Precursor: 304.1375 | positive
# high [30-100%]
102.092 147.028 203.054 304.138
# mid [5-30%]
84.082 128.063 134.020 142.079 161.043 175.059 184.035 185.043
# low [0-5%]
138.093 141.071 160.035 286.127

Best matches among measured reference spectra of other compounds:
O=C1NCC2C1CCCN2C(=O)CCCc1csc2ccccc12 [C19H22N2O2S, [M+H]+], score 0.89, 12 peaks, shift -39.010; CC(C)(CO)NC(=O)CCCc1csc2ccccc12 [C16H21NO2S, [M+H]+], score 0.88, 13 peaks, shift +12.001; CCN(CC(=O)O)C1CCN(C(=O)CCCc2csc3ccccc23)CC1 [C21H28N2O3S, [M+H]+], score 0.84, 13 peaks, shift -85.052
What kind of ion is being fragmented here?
[M+H]+
Give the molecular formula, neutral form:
C17H21NO2S
Q: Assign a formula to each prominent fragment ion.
203.054 C12H11OS+, 147.028 C9H7S+, 102.092 C5H12NO+
Give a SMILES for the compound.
O=C(CCCc1csc2ccccc12)N1CCCC1CO
Known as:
4-(1-benzothiophen-3-yl)-1-[(2R)-2-(hydroxymethyl)pyrrolidin-1-yl]butan-1-one
MS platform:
Bruker timsTOF Pro 2
Which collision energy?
20/40/60 eV combined
CCS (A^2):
160.3
